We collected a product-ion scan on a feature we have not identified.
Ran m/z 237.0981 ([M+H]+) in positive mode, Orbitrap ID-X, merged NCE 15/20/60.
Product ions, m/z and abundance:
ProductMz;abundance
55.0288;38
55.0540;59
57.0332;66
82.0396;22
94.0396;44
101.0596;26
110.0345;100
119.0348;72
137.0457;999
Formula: C10H12N4O3
Smiles: O=c1nc[nH]c2c1ncn2C1CCC(CO)O1
Name: didanosine
